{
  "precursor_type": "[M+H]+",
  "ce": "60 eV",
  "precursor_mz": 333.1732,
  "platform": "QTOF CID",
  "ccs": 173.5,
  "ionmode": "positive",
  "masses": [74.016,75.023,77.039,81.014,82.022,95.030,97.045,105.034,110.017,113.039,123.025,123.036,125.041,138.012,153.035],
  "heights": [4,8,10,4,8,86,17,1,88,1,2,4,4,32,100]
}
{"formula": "C17H21FN4O2", "smiles": "CCn1cnnc1C1CCN(C(=O)c2cc(F)ccc2OC)CC1"}
